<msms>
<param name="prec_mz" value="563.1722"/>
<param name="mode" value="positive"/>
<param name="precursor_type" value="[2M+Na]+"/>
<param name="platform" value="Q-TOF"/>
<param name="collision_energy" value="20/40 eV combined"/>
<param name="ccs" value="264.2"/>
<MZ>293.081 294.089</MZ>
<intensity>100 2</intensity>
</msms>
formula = C14H11FN4O
fragments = 293.081 C14H11FN4NaO+
